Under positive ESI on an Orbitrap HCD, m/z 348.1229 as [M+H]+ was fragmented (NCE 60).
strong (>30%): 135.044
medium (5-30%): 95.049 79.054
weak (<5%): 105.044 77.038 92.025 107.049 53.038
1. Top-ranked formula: C21H17NO4
2. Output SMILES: COc1ccccc1C(=O)Nc1ccc2c(c1)COc1ccccc1O2
